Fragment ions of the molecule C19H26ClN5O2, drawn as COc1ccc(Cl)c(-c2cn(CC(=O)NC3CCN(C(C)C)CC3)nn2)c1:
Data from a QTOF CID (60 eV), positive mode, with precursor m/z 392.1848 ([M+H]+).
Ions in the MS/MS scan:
67.0419	44	C4H5N+
67.0547	26	C5H7+
68.0500	20	C4H6N+
70.0655	234	C4H8N+
72.0811	107	C4H10N+
80.0499	59	C5H6N+
81.0703	48	C6H9+
82.0654	806	C5H8N+
84.0811	212	C5H10N+
86.0965	49	C5H12N+
94.0659	26	C6H8N+
98.0602	144	C5H8NO+
110.0967	999	C7H12N+
112.0761	680	C6H10NO+
124.1124	64	C8H14N+
126.0917	587	C7H12NO+
126.1284	69	C8H16N+
127.1234	95	C7H15N2+
141.1392	78	C8H17N2+
169.1339	678	C9H17N2O+
